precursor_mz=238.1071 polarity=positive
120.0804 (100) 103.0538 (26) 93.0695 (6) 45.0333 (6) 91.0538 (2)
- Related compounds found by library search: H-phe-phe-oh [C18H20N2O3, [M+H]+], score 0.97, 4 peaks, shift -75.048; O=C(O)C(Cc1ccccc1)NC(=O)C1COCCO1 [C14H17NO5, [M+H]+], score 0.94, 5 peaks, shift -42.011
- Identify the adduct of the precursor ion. [M+H]+
- Deduce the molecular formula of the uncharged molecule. C12H15NO4
- What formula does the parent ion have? C12H16NO4+
- Main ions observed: 120.0804 C8H10N+, 103.0538 C8H7+, 93.0695 C7H9+
- Biosynthetic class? Amino acids and Peptides / Small peptides
- Annotation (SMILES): CC(O)C(=O)NC(Cc1ccccc1)C(=O)O
- Name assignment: N-lactoyl-phenylalanine
- Instrument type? Orbitrap ID-X
- CE: 60% (normalized)
